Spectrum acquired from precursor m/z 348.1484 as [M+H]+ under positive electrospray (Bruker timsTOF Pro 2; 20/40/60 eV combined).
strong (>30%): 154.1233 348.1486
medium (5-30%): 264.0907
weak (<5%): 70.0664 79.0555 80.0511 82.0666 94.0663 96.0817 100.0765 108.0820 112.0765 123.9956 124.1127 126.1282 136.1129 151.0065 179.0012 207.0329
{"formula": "C18H22ClN3O2", "fragments": "264.0907 C13H15ClN3O+, 154.1233 C9H16NO+, 151.0065 C7H4ClN2+, 124.1127 C8H14N+, 96.0817 C6H10N+", "smiles": "CC1CN(CCC(=O)Nc2ccc(C#N)c(Cl)c2)CC(C2CC2)O1", "name": "N-(3-chloro-4-cyanophenyl)-3-(2-cyclopropyl-6-methylmorpholin-4-yl)propanamide"}
